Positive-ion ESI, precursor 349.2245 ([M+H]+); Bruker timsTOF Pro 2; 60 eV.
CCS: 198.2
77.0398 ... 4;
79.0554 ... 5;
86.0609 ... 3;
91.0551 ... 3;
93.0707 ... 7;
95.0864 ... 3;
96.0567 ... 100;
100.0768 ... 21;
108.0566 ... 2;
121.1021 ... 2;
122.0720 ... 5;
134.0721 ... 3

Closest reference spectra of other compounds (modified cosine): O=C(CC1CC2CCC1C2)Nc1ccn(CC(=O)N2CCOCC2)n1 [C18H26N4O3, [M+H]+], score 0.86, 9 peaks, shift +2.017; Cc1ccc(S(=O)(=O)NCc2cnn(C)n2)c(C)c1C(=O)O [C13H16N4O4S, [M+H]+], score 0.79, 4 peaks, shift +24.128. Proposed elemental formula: C18H28N4O3. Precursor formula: C18H29N4O3+. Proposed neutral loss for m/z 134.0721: C11H21NO3. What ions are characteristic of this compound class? 100.0768 = methylene-morpholinium. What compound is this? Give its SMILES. O=C(CCC1CCCCC1)Nc1ccn(CC(=O)N2CCOCC2)n1.
